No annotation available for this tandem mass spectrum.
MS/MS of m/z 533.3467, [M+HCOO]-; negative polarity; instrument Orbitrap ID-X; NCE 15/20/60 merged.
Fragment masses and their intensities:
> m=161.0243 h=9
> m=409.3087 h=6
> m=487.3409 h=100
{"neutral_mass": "488.3502", "precursor_ion": "C31H49O7-", "fragments": "487.3409 C30H47O5-, 409.3087 C28H41O2-", "neutral_losses": "CH2O2 (formic acid from the adduct) to 487.3409", "formula": "C30H48O5", "rdbe": "7", "class": "Triterpenoids", "np_class": "Terpenoids / Triterpenoids / Oleanane triterpenoids", "groups": "carboxylic acid, alcohol", "smiles": "CC1(C)CCC2(C(=O)O)CCC3(C)C(=CCC4C5(C)CC(O)C(O)C(C)(CO)C5CCC43C)C2C1", "reported_from": "Terminalia arjuna, Terminalia alata, among others"}
